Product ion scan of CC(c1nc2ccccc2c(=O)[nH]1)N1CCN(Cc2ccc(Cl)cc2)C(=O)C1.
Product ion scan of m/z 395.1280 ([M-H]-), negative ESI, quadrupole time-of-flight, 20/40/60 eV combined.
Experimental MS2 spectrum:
{158.0485, 19} | {171.0565, 7} | {173.0723, 100} | {395.1286, 64}
